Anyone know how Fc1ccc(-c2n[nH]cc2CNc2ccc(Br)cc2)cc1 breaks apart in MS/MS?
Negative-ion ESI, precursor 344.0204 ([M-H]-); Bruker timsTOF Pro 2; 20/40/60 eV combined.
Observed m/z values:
169.9609 ... 100, 78.9190 ... 81, 344.0214 ... 40, 264.0948 ... 28
CCS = 175.7
